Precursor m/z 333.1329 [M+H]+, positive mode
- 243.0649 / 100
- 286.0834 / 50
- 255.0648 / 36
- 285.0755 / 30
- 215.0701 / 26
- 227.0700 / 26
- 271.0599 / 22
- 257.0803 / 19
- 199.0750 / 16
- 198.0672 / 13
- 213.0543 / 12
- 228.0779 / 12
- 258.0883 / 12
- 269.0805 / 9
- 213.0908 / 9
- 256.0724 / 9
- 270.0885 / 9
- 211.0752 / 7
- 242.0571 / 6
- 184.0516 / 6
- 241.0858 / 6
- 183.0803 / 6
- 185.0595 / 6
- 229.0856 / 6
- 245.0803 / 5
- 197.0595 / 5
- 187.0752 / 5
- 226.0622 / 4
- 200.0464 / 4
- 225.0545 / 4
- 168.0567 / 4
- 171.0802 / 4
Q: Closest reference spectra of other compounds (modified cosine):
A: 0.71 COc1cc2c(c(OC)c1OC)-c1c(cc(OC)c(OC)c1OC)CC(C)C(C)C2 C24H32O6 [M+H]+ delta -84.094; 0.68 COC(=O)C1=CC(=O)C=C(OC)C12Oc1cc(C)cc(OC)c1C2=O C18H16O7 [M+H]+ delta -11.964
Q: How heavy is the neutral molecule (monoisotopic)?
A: 332.1260
Q: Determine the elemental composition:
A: C18H20O6
Q: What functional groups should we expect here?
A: ester, methoxy, benzene ring
Q: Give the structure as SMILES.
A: COC(=O)c1ccc(OC)c(-c2c(OC)cc(OC)cc2OC)c1
Q: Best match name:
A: methyl 2',4',6,6'-tetramethoxy[1,1'-biphenyl]-3-carboxylate
Q: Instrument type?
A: Orbitrap ID-X
Q: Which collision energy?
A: NCE 60%
